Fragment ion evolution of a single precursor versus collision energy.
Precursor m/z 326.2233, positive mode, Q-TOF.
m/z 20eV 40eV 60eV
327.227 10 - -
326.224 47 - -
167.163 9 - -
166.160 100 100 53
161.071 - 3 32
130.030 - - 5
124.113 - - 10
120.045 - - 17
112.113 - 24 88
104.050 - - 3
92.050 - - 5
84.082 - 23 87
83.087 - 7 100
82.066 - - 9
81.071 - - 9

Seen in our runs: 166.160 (C11H20N+) tops the low-energy scan, 83.087 (C6H11+) tops the high-energy scan.
1. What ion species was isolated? [M+H]+
2. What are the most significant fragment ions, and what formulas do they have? 166.160 C11H20N+; 161.071 C9H9N2O+; 124.113 C8H14N+; 112.113 C7H14N+; 84.082 C5H10N+; 83.087 C6H11+
3. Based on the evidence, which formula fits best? C20H27N3O
4. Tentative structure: Cn1c(CN(CC2CC2)C2CCCCC2)nc2ccccc2c1=O
